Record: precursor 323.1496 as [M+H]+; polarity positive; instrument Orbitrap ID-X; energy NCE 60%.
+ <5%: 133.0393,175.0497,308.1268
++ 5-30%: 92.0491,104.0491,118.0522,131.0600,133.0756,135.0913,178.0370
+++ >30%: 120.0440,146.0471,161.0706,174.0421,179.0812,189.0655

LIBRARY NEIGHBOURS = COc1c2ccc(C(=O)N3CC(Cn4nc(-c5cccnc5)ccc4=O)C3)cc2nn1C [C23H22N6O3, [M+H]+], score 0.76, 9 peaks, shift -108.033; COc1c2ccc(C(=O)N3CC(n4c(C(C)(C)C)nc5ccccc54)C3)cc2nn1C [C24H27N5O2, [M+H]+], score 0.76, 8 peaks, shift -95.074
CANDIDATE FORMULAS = C18H18N4O2 (-2.0 ppm), C11H23F4N2O2P (-3.1 ppm), C12H23ClF4N2O (-3.7 ppm), C15H27FO2S2 (-4.1 ppm); 20 CHNOPSFCl formulas within 5 ppm
FORMULA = C18H18N4O2
PRECURSOR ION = C18H19N4O2+
FRAGMENTS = 189.0655 C10H9N2O2+; 174.0421 C9H6N2O2+; 146.0471 C8H6N2O+
SMILES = COc1c2ccc(C(=O)N3CCCc4cnccc43)cc2nn1C
